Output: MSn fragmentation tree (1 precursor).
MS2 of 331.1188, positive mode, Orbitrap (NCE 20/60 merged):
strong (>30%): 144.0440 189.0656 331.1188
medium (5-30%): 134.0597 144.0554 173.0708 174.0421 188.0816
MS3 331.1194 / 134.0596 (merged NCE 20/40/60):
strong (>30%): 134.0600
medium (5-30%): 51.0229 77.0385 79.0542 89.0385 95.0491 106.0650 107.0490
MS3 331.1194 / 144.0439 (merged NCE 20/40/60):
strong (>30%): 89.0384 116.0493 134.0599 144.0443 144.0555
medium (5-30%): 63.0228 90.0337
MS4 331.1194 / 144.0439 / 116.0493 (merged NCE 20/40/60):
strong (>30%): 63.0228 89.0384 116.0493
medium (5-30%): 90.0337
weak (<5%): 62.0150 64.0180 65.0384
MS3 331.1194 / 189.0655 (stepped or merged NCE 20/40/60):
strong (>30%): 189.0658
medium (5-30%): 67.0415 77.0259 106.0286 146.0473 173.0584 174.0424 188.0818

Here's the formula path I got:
C19H15N4O2+, minus C11H7N3O gives C8H8NO+
C19H15N4O2+, minus C10H9N3O gives C9H6NO+, minus CO gives C8H6N+
adduct: [M+H]+
formula: C19H14N4O2
smiles: c1cc2c(-c3nc(-c4ccc5oc(CC)nc5c4)no3)cccc2[nH]1
name: 2-ethyl-5-[5-(1H-indol-4-yl)-1,2,4-oxadiazol-3-yl]-1,3-benzoxazole
